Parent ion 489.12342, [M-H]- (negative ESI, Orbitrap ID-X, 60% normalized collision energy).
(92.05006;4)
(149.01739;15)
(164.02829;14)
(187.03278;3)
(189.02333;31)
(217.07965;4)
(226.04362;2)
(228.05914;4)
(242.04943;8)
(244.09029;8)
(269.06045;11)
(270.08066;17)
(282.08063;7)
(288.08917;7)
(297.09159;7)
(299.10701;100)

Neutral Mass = 490.1295
Candidate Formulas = C33H21ClF2 (+1.5 ppm), C27H23ClN2O5 (+2.3 ppm), C16H27ClF3N6O2PS (+2.6 ppm), C14H24F6N4O6S (-2.8 ppm); 220 CHNOPSFCl formulas within 5 ppm
Formula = C27H23ClN2O5
Fragments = 270.08066 C18H10N2O-
Rdbe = 17
Class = Benzene and substituted derivatives / Biphenyls and derivatives
Groups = carboxylic acid; carbamate; benzene ring; aryl chloride
Smiles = Cc1noc(-c2ccc(-c3ccc(CC(=O)O)cc3)cc2)c1NC(=O)OC(C)c1ccccc1Cl
